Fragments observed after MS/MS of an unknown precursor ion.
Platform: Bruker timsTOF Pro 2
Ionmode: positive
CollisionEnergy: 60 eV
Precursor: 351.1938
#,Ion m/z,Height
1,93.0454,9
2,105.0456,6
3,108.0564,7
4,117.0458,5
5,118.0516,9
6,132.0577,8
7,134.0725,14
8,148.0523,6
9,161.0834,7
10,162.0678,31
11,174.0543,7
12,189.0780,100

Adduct [M+H]+ -> M = 351.1938 - 1.0073 = 350.1865 Da
Within 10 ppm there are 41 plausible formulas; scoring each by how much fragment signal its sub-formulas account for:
C16H23FN6O2 -0.4 ppm, 96%
C17H27N4O2P -1.8 ppm, 96%
C18H27ClN4O -2.3 ppm, 96%
C19H22N6O +2.9 ppm, 96%
Tie-break: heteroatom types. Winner C19H22N6O (+2.9 ppm, RDBE 12); runner-up C16H23FN6O2 needs more element kinds.
Annotated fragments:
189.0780 C9H9N4O+, loss of C10H14N2
162.0678 C8H8N3O+, loss of C11H15N3
134.0725 C7H8N3+, loss of C12H15N3O
132.0577 C7H6N3+, loss of C12H17N3O
93.0454 C5H5N2+, loss of C14H18N4O
Annotated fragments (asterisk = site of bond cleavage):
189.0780 *C(=O)c1c(C)nn(C)c1-n1cccn1
93.0454 *c1c(C)nn(C)c1*
Structure: C1CN(C(=O)c2c(C)nn(C)c2-n2cccn2)CC1Nc1ccccc1 (C19H22N6O).
Configuration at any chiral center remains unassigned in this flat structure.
